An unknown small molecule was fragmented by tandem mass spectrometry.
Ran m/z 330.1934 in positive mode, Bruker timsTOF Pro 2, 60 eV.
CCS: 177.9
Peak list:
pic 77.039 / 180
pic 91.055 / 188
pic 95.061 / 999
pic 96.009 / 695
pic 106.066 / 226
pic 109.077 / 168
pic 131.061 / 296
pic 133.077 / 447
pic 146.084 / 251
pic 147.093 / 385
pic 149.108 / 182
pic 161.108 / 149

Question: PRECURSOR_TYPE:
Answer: [M+H]+
Question: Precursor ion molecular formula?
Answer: C17H24N5O2+
Question: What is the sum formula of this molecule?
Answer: C17H23N5O2
Question: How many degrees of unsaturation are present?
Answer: 9
Question: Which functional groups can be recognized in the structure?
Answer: amide; tertiary amine; piperidine; pyrazole
Question: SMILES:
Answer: Cn1nccc1C1C(CNC(=O)c2ccon2)CCCN1C1CC1
